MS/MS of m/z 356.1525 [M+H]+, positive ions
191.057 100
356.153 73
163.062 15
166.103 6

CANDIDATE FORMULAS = C12H23ClF5N3O (+0.7 ppm), C18H18FN5O2 (+2.2 ppm), C10H25N7O3S2 (-2.3 ppm), C13H18F5N5O (+5.8 ppm), C17H22FNO6 (+5.9 ppm); 58 CHNOPSFCl formulas within 10 ppm
FORMULA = C18H18FN5O2
FRAGMENTS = 191.057 C8H7N4O2+; 166.103 C10H13FN+
RDBE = 12
SMILES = CC1c2c(F)cccc2CCN1C(=O)Cn1cnc2c(cnn2C)c1=O
INSTRUMENT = Bruker timsTOF Pro 2
COLLISION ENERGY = 20 eV
CCS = 182.5
